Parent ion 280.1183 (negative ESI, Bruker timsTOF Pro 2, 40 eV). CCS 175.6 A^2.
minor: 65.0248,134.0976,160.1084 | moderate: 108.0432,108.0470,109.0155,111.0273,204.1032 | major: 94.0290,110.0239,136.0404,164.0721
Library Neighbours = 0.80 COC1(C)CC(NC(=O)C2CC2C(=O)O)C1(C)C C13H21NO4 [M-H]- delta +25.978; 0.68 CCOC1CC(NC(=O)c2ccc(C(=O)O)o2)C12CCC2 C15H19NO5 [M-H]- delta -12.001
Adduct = [M-H]-
Candidate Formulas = C14H19NO5 (-2.7 ppm), C15H23NS2 (-5.7 ppm), C18H19NS (+6.2 ppm); 17 CHNOPSFCl formulas within 10 ppm
Formula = C14H19NO5
Fragments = 164.0721 C9H10NO2-, 136.0404 C7H6NO2-, 110.0239 C5H4NO2-
Smiles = C1(NC(=O)c2ccc(C(=O)O)o2)CC(C)(OC)C1(C)C
Name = 5-[(3-methoxy-2,2,3-trimethylcyclobutyl)carbamoyl]furan-2-carboxylic acid
